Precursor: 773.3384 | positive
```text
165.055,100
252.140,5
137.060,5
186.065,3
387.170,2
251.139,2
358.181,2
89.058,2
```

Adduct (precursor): [2M+H]+
Monoisotopic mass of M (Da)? 386.1642
Which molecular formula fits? C21H23FN2O4
Which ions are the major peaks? 165.055 C9H9O3+
Predicted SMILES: COc1cc(OC)cc(C(=O)N2CCN(C(=O)Cc3cccc(F)c3)CC2)c1
Instrument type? Bruker timsTOF Pro 2
CE: 60 eV
CCS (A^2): 278.0
